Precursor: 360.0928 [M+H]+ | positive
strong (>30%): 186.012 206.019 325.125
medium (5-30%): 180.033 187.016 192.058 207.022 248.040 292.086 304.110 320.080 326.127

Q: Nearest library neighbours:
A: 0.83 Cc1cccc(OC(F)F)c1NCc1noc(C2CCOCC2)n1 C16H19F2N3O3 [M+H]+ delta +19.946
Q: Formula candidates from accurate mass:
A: C8H16ClF2N9OS (0.0 ppm), C17H18N3O2PS (-0.6 ppm), C15H16ClF2N3O3 (+1.9 ppm), C11H18FNO11 (-2.4 ppm); 107 CHNOPSFCl formulas within 10 ppm
Q: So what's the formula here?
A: C15H16ClF2N3O3
Q: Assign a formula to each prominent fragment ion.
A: 325.125 C15H17F2N3O3+; 248.040 C9H9ClF2N3O+; 206.019 C8H7ClF2NO+
Q: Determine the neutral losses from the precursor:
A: Cl (a chlorine radical) to 325.125
Q: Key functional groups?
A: aniline nitrogen; benzene ring; aryl chloride
Q: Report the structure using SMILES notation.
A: FC(F)Oc1cc(Cl)ccc1NCc1noc(C2CCOCC2)n1
Q: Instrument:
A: Bruker timsTOF Pro 2
Q: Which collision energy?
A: 20 eV
Q: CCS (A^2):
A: 183.6
